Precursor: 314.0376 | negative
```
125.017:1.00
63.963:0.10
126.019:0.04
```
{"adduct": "[M-H]-", "candidate_formulas": "C12H14ClN3O3S (+1.4 ppm), C15H10ClF4N (+3.4 ppm), C16H11FNO3P (-3.8 ppm), C10H10F5N3OS (-5.1 ppm); 68 CHNOPSFCl formulas within 10 ppm", "formula": "C12H14ClN3O3S", "fragments": "125.017 C7H6Cl-, 63.963 O2S-", "rdbe": "7", "smiles": "CCCn1c(O)nnc1S(=O)(=O)Cc1ccc(Cl)cc1", "instrument": "Bruker timsTOF Pro 2", "collision_energy": "40 eV", "ccs": "166.7"}
